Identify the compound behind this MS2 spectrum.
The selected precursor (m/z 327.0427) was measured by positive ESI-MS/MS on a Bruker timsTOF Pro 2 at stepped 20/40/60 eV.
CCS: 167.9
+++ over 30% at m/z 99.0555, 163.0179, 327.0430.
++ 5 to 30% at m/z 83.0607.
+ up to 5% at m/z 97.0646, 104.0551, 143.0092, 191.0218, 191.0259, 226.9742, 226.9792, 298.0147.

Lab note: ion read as [M+H-CH3OH]+, so M = 327.0427 + 31.0189 = 358.0616 Da.
Candidates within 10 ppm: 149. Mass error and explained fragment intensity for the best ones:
C11H12F5N4O2P -0.5 ppm, 99%
C11H15N6O4PS +0.9 ppm, 99%
C11H17Cl2FN4O4 +1.5 ppm, 99%
C12H14F4N2O4S +1.7 ppm, 99%
C17H14N2O5S -2.0 ppm, 99%
The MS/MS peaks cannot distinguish C12H14F4N2O4S from C17H14N2O5S. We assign C12H14F4N2O4S (+1.7 ppm error, RDBE 5).
Peak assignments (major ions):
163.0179 C4H7N2O3S+, loss of C7H4F4
99.0555 C4H7N2O+, loss of C7H4F4O2S
83.0607 C4H7N2+, loss of C7H4F4O3S
Bond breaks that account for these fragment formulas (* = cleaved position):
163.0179 *CCN(CC(N)=O)S(*)(=O)=O
99.0555 *CCN(*)CC(N)=O
Conclusion: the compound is COCCN(CC(N)=O)S(=O)(=O)c1ccc(F)c(C(F)(F)F)c1, formula C12H14F4N2O4S.
Heads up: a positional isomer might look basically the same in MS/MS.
